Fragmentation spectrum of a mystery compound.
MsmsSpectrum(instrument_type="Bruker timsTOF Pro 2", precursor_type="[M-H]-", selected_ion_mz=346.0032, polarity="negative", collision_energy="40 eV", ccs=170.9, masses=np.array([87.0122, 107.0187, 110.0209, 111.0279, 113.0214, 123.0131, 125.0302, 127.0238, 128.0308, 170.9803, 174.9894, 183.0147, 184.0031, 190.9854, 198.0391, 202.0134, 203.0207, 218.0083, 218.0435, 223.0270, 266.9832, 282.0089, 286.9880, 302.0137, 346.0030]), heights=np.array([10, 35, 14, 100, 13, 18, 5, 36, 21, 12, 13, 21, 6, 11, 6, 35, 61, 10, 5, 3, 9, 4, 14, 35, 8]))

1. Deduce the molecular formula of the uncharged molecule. C13H11F2NO4S2
2. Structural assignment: CCc1ccc(S(=O)(=O)Nc2cc(C(=O)O)c(F)cc2F)s1
